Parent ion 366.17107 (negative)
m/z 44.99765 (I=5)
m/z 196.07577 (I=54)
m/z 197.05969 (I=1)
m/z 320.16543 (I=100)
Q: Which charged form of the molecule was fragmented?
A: [M+HCOO]-
Q: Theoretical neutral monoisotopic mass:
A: 321.1729
Q: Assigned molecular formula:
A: C21H23NO2
Q: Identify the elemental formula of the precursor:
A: C22H24NO4-
Q: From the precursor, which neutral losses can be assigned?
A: CH2O2 (formic acid from the adduct) to 320.16543
Q: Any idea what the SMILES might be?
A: O=C(CCC1CCCC1)Nc1ccc(C(=O)c2ccccc2)cc1
Q: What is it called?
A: N-(4-benzoylphenyl)-3-cyclopentylpropanamide
Q: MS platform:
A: Orbitrap ID-X
Q: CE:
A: NCE 15/20/60 merged
